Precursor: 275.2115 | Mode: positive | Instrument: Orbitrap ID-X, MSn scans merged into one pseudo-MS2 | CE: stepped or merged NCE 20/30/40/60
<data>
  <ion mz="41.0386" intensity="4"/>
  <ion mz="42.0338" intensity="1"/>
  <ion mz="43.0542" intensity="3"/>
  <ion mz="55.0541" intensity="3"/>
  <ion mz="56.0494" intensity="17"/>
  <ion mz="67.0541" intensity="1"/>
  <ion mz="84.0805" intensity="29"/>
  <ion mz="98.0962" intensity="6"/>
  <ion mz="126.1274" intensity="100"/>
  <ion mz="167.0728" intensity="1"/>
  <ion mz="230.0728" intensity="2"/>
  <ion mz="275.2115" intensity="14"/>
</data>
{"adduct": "[M+H]+", "formula": "C17H26N2O", "fragments": "126.1274 C8H16N+; 98.0962 C6H12N+; 84.0805 C5H10N+; 56.0494 C3H6N+; 41.0386 C3H5+", "smiles": "CCCN1CCCCC1C(=O)Nc1c(C)cccc1C", "name": "Ropivacaine"}
